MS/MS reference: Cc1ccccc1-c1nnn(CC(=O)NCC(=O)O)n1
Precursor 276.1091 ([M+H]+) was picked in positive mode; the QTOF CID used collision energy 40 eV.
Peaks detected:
77.038;26
88.040;5
89.038;5
91.054;16
92.050;3
104.062;4
106.065;6
116.049;24
117.057;16
118.065;90
132.067;3
132.081;5
133.077;13
141.011;68
145.076;11
161.083;21
169.006;100
